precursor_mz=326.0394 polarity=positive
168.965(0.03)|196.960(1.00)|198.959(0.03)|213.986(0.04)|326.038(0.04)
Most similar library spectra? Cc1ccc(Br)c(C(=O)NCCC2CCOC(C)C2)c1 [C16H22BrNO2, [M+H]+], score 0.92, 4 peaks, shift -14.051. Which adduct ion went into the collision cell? [M+H]+. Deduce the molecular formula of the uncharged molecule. C14H16BrNO3. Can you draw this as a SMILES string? Cc1c(Br)cccc1C(=O)NC(C)(C(=O)O)C1CC1. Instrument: Bruker timsTOF Pro 2. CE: 20 eV. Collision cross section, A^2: 164.1.
